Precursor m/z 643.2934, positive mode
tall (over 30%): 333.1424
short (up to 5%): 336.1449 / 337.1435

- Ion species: [2M+Na]+
- Which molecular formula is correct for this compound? C15H22N2O5
- Which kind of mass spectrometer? Bruker timsTOF Pro 2
- Which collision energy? 20/40/60 eV combined
- CCS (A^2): 247.7
